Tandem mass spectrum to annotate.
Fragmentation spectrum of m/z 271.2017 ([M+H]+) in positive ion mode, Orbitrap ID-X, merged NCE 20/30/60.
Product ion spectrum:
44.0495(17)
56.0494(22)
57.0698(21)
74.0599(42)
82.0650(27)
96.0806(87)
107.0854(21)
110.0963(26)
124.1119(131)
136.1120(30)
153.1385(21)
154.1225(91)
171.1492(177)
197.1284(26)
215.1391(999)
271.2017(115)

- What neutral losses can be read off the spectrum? C4H8 (butene) to 215.1391; C5H8O2 (C5H8O2 (Boc group as isobutene + CO2)) to 171.1492
- Best-fit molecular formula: C14H26N2O3
- Which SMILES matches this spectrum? CC1OCC2(CCNCC2)C1NC(=O)OC(C)(C)C
